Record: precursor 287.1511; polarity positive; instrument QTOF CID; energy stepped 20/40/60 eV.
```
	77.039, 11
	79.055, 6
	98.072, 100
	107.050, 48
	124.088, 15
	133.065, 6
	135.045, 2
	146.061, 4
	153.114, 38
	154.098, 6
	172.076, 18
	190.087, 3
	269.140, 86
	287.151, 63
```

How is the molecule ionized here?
[M+H]+
Candidate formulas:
C15H18N4O2 (+3.0 ppm), C9H20F2N4O4 (-5.0 ppm), C10H24FN2O4P (-6.8 ppm), C11H24ClFN2O3 (-7.4 ppm); 23 CHNOPSFCl formulas within 10 ppm
Candidate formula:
C15H18N4O2
Predicted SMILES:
Cc1nc(C)n(C2CN(C(=O)Cc3ccccc3O)C2)n1
